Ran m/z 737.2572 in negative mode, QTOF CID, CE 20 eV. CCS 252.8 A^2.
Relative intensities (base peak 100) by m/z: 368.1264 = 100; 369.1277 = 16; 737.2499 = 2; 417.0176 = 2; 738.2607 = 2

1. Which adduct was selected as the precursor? [2M-H]-
2. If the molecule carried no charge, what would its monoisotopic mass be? 369.1325
3. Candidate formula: C19H19N3O5
4. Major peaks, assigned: 368.1264 C19H18N3O5-
